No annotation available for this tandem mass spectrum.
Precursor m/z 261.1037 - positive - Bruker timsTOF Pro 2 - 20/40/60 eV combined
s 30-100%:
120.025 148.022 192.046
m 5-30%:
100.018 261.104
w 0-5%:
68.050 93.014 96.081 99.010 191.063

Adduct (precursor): [M+H]+. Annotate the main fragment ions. 192.046 C10H7FNO2+, 148.022 C8H3FNO+, 120.025 C7H3FN+, 100.018 C7H2N+, 99.010 C7HN+. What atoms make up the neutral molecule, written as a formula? C14H13FN2O2. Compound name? 2-fluoro-5-{7-oxa-4-azaspiro[2.5]octane-4-carbonyl}benzonitrile. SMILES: N#Cc1cc(C(=O)N2CCOCC23CC3)ccc1F.
